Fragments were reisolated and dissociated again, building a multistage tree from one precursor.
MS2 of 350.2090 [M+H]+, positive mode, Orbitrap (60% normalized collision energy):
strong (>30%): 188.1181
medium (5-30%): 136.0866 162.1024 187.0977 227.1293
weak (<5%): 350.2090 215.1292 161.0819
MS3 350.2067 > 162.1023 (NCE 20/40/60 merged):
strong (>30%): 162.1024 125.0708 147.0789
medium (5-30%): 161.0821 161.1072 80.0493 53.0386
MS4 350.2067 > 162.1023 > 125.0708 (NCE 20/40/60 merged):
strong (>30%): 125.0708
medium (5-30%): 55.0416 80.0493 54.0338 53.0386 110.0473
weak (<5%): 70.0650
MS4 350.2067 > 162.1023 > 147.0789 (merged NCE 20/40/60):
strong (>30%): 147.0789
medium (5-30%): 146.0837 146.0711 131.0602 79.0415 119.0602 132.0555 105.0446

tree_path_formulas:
C19H24N7+ -(C10H12N4)-> C9H12N3+ -(CH3)-> C8H9N3+
1. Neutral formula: C19H23N7
2. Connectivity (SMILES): CCc1cnc(N2CCC(c3nnc4ccc(C5CC5)nn34)CC2)nc1
